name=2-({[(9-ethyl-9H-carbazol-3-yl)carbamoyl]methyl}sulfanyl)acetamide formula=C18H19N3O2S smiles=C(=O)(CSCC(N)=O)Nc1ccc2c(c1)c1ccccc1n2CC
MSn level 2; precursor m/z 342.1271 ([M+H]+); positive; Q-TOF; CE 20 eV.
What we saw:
Product m/z | I(rel)
297.1064 | 100
325.1011 | 44
211.1239 | 24
223.1238 | 22
342.1278 | 10
255.0962 | 4
104.0170 | 4
